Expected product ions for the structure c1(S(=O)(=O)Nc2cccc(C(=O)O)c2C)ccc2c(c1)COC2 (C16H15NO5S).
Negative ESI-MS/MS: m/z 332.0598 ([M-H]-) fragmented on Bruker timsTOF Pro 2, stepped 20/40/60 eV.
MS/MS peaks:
105.0584 2 C7H7N-
119.0502 25 C8H7O-
154.0095 13 C7H6O2S-
182.0043 9 C8H6O3S-
183.0123 50 C8H7O3S-
198.0231 18 C8H8NO3S-
288.0698 3 C15H14NO3S-
332.0606 100 C16H14NO5S-
CCS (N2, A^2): 177.0
